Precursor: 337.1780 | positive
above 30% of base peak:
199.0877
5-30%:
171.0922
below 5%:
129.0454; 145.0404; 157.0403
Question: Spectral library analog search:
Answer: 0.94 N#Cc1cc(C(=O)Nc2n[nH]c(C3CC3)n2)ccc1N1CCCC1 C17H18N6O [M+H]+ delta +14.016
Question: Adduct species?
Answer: [M+H]+
Question: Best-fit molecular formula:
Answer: C18H20N6O
Question: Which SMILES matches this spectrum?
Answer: C1CCN(c2ccc(C(=O)Nc3nnc(C4CC4)n3C)cc2C#N)C1
Question: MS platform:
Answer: Bruker timsTOF Pro 2
Question: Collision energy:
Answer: 40 eV
Question: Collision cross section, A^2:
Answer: 191.4
